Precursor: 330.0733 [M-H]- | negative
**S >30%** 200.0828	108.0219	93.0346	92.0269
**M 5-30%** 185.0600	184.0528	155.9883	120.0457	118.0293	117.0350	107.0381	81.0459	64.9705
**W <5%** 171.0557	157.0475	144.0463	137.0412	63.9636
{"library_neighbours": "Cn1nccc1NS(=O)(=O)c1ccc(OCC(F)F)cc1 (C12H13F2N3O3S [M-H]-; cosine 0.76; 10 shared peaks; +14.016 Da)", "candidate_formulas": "C13H15F2N3O3S (+1.1 ppm), C10H20Cl2FN5S (+1.6 ppm), C8H19ClFN7S2 (-3.1 ppm), C9H15F2N3O8 (-6.5 ppm), C11H9N9O4 (+8.5 ppm); 76 CHNOPSFCl formulas within 10 ppm", "formula": "C13H15F2N3O3S", "fragments": "117.0350 C8H5O-; 93.0346 C6H5O-; 64.9705 HO2S-", "smiles": "O=S(=O)(NCc1ccnn1C)c1ccc(OCC(F)F)cc1", "instrument": "Bruker timsTOF Pro 2", "collision_energy": "60 eV", "ccs": "174.2"}
